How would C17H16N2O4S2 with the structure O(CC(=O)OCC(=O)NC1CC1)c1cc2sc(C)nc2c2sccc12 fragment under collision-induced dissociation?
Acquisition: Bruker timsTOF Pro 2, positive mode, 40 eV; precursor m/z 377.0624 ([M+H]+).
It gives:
Strong (over 30%): m/z 190.0331; 220.9972 [C10H7NOS2+]; 234.0047 [C11H8NOS2+]; 280.0099 [C12H10NO3S2+]
Medium (5 to 30%): m/z 164.9838; 203.9945 [C10H6NS2+]; 206.0100 [C10H8NS2+]; 219.9896 [C10H6NOS2+]
Ion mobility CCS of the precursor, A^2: 185.4
